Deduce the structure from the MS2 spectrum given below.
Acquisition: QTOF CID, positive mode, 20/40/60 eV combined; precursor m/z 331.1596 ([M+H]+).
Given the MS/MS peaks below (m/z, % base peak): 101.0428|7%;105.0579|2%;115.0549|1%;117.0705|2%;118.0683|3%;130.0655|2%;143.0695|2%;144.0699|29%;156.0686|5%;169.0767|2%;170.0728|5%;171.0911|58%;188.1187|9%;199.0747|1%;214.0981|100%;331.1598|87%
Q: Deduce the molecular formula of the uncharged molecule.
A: C17H22N4OS
Q: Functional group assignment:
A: urea; thioether; benzene ring; imidazole
Q: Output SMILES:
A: CC(NC(=O)NC1CCSCC1)c1cccc(-n2ccnc2)c1
